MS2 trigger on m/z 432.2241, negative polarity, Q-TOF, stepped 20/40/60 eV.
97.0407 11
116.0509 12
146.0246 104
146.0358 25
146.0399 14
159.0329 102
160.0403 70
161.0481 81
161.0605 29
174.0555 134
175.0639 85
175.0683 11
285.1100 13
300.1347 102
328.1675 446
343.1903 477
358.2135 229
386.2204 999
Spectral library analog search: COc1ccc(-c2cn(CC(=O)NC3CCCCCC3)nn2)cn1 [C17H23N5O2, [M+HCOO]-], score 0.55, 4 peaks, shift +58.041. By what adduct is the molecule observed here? [M+HCOO]-. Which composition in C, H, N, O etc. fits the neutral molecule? C20H29N5O3. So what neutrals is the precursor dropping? CH2O2 (formic acid from the adduct) to 386.2204. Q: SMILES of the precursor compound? COc1ccc(-c2cn(CC(=O)NC3CCN(C(C)C)CC3)nn2)cc1OC. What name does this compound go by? 2-[4-(3,4-dimethoxyphenyl)-1H-1,2,3-triazol-1-yl]-N-[1-(propan-2-yl)piperidin-4-yl]acetamide.
